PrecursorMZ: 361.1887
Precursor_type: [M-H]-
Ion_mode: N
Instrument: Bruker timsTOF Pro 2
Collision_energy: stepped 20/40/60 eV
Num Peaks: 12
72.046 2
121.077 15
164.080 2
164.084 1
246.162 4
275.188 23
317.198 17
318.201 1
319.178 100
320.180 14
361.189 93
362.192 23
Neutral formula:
C18H26N4O4
Deduced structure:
c1nc(N(C)C)ccc1C(=O)N1CCCC(N(CC(=O)O)C(C)=O)CC1
Assigned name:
2-(N-{1-[6-(dimethylamino)pyridine-3-carbonyl]azepan-4-yl}acetamido)acetic acid
